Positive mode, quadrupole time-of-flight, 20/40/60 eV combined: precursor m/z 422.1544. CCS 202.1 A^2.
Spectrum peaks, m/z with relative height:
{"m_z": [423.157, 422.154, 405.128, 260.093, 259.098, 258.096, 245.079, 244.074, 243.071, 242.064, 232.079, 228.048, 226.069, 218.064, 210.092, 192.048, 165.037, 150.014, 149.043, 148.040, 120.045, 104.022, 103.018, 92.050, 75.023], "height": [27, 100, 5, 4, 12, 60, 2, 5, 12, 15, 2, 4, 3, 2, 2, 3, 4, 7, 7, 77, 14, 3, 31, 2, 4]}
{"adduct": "[M+H]+", "neutral_mass": "421.1460", "precursor_ion": "C23H24N3O3S+", "fragments": "258.096 C15H16NOS+, 148.040 C8H6NO2+, 103.018 C7H3O+", "formula": "C23H23N3O3S", "rdbe": "14", "groups": "amide, methoxy, benzene ring, piperidine, thiazole", "smiles": "COc1ccccc1-c1csc(C2CCCN(C(=O)c3ccc(C(N)=O)cc3)C2)n1"}
